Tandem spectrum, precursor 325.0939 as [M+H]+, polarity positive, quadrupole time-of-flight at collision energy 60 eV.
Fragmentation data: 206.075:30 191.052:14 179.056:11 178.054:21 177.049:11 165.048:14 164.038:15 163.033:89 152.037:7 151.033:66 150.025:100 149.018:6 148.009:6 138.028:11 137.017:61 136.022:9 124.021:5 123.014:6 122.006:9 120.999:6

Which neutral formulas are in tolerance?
C17H8N8 (-1.8 ppm), C14H14F2N4OS (+3.0 ppm), C7H19Cl2FN6O3 (-4.2 ppm), C9H17FN6O2S2 (+8.6 ppm); 72 CHNOPSFCl formulas within 10 ppm
Determine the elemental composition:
C14H14F2N4OS
Assigned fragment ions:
206.075 C10H12N3S+; 165.048 C8H9N2S+; 163.033 C8H7N2S+; 151.033 C7H7N2S+; 150.025 C7H6N2S+
Structural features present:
thiophene; pyrimidine
Compound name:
N-{[5-(difluoromethyl)-1,2-oxazol-3-yl]methyl}-6-ethyl-2-methylthieno[2,3-d]pyrimidin-4-amine
Top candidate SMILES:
CCc1cc2c(NCc3cc(C(F)F)on3)nc(C)nc2s1
